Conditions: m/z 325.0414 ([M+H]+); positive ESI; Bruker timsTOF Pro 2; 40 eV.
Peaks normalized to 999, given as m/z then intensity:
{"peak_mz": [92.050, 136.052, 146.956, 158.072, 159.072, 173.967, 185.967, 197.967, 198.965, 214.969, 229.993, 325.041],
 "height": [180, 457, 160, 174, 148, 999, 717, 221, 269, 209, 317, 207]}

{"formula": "C11H13BrN6O", "smiles": "n1cnc(N2CC(OC)C(c3c[nH]nn3)C2)c(Br)c1"}
